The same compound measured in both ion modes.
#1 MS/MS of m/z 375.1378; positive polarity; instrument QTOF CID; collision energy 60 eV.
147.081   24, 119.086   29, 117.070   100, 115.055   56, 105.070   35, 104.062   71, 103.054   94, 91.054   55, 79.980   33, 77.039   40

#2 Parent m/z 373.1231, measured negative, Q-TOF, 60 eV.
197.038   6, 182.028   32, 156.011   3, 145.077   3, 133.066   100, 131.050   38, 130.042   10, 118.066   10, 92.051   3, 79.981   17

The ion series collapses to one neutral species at 374.1305 from 375.1378 as [M+H]+, 374.1304 from 373.1231 as [M-H]-.
1. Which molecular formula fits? C19H22N2O4S
2. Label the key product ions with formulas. from the [M+H]+ precursor, 117.070 C9H9+; 115.055 C9H7+; 104.062 C8H8+; 103.054 C8H7+; 91.054 C7H7+
3. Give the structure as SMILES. CC(NC(=O)COc1ccc2c(c1)CCC2)c1cccc(S(N)(=O)=O)c1
